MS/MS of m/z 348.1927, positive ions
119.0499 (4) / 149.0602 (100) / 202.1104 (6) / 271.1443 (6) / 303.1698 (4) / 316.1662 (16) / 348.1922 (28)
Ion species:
[M+H]+
Formula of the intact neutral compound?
C18H25N3O4
Write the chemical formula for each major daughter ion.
316.1662 C17H22N3O3+, 303.1698 C17H23N2O3+, 271.1443 C16H19N2O2+, 202.1104 C12H14N2O+, 149.0602 C9H9O2+, 119.0499 C8H7O+
Assigned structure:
COCc1ccccc1C(=O)N1CCN(C2(C(N)=O)CCOC2)CC1
Assigned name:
3-{4-[2-(methoxymethyl)benzoyl]piperazin-1-yl}oxolane-3-carboxamide
Instrument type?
Bruker timsTOF Pro 2
Collision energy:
20 eV
Collision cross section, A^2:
180.3
